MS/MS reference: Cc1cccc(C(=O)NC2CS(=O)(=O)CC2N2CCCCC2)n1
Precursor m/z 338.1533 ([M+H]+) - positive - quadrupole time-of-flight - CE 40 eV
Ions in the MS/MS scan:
86.0969 86 C5H12N+
92.0502 701 C6H6N+
110.0609 23
112.1127 41 C7H14N+
119.0608 135 C7H7N2+
120.0453 469 C7H6NO+
138.1283 131 C9H16N+
145.0767 102 C9H9N2+
163.0873 190 C9H11N2O+
189.1026 72 C11H13N2O+
253.0650 999 C11H13N2O3S+
